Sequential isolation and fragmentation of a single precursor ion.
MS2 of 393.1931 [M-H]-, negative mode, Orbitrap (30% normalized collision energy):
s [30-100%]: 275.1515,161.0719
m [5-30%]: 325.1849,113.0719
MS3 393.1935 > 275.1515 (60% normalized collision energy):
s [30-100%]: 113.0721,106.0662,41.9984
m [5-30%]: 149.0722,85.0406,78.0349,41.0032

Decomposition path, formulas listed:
C22H25N4O3- -(C8H6O)-> C14H19N4O2-
1. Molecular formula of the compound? C22H26N4O3
2. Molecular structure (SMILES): C(=O)(CCNC(=O)C1CCCN1C(=O)Cc1ccccc1)NCc1cccnc1
